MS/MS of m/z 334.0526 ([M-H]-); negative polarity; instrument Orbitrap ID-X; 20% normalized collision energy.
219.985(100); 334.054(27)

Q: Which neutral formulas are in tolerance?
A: C8H15F2N3O7S (0.0 ppm), C12H10FN7O2S (-0.6 ppm), C13H18ClNO5S (+1.4 ppm), C9H11F2N7O3S (-4.0 ppm); 45 CHNOPSFCl formulas within 5 ppm
Q: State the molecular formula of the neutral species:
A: C13H18ClNO5S
Q: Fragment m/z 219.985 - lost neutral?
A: C6H10O2
Q: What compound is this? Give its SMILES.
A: COc1ccc(Cl)c(S(=O)(=O)NCC(C(=O)O)C(C)C)c1
